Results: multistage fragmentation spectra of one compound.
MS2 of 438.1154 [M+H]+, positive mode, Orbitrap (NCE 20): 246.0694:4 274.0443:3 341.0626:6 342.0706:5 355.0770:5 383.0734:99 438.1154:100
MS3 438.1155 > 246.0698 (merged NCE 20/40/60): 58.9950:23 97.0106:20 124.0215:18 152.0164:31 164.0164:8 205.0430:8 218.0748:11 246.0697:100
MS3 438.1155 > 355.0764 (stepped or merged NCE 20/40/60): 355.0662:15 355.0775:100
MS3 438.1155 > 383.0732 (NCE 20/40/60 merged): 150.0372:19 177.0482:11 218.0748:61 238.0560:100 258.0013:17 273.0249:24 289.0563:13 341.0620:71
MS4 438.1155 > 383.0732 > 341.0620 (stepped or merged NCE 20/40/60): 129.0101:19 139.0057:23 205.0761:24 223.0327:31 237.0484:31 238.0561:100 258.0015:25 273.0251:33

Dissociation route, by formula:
C22H21ClN5OS+ -(C10H9ClN2)-> C12H12N3OS+
C22H21ClN5OS+ -(C4H5NO)-> C18H16ClN4S+
C22H21ClN5OS+ -(C3H5N)-> C19H16ClN4OS+ -(C2H2O)-> C17H14ClN4S+
FORMULA: C22H20ClN5OS
SMILES: C#CCNC(=O)CC1N=C(c2ccc(Cl)cc2)c2c(sc(C)c2C)-n2c(C)nnc21
NAME: (+)-JQ1 PA
